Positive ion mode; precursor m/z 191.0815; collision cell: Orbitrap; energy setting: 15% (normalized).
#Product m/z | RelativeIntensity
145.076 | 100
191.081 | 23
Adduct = [M+H]+
Formula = C10H10N2O2
Rdbe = 7
Groups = carboxylic acid; benzene ring; pyrazole
Smiles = Cn1nc(CC(=O)O)c2ccccc21
